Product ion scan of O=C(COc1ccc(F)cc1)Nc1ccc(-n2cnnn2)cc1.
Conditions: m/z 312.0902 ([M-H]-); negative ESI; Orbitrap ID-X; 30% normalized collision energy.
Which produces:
**BIG PEAKS (over 30%)** 131.048 111.024 41.998 [CNO-]
**MID-SIZE PEAKS (5 to 30%)** 172.051 226.077 257.072 142.040 284.083 144.056
**SMALL PEAKS (up to 5%)** 132.056 158.035 133.040
